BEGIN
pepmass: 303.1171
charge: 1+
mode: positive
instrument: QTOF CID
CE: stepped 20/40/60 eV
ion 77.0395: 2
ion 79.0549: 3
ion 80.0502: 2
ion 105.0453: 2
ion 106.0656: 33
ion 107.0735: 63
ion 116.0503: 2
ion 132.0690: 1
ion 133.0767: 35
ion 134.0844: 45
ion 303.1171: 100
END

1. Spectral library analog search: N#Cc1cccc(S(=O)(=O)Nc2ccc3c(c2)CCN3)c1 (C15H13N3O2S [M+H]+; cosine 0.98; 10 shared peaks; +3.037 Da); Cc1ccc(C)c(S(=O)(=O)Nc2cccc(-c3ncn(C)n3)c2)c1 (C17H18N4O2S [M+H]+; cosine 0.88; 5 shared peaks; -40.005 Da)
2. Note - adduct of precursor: [M+H]+
3. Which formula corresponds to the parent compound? C16H18N2O2S
4. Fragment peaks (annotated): 134.0844 C8H10N2+, 133.0767 C8H9N2+, 107.0735 C7H9N+
5. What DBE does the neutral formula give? 9
6. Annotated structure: Cc1ccc(C)c(S(=O)(=O)Nc2ccc3c(c2)CCN3)c1
